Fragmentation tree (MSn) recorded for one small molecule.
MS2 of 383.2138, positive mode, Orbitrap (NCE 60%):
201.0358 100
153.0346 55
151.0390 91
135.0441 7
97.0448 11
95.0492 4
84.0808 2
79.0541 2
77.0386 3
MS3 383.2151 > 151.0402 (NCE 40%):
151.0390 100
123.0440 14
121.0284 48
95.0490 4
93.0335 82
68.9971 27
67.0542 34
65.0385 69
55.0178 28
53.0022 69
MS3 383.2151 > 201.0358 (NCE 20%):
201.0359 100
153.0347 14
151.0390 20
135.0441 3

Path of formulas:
C20H29F2N2O3+ -(C12H22F2N2)-> C8H7O3+
C20H29F2N2O3+ -(C11H22N2)-> C9H7F2O3+
ADDUCT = [M+H]+
FORMULA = C20H28F2N2O3
SMILES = FC(F)Oc1cc2c(cc1CNC1CCC(N3CCCCC3)CC1)OCO2
